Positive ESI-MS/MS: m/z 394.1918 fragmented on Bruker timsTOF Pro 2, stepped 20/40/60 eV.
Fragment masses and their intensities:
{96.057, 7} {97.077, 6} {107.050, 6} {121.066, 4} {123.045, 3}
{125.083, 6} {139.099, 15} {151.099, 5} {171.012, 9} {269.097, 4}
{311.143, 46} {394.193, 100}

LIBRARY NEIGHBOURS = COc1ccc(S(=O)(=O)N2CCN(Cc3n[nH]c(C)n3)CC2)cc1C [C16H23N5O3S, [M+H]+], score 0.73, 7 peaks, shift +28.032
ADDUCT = [M+H]+
NEUTRAL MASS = 393.1835
FORMULA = C18H27N5O3S
PRECURSOR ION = C18H28N5O3S+
RDBE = 8
SMILES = Cc1nc(CN2CCN(S(=O)(=O)c3ccc(OC(C)C)c(C)c3)CC2)n[nH]1
